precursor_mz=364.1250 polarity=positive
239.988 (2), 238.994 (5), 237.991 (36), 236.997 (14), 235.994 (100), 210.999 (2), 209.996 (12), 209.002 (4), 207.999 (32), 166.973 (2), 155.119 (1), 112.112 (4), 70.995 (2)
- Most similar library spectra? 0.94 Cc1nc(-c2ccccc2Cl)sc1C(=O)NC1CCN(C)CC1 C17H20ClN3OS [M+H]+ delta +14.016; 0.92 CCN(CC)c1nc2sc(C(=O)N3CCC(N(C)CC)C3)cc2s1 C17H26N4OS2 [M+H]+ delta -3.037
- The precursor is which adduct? [M+H]+
- Formulas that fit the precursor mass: C18H22ClN3OS (+1.4 ppm), C17H27Cl2NOS (-3.6 ppm), C10H21Cl2F2N7O (+6.8 ppm); 97 CHNOPSFCl formulas within 10 ppm
- Formula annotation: C18H22ClN3OS
- Proposed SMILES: C1CCC(C(C)N)CN1C(=O)c1sc(-c2cccc(Cl)c2)nc1C
- Instrument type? Bruker timsTOF Pro 2
- CE: 40 eV
- CCS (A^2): 193.5
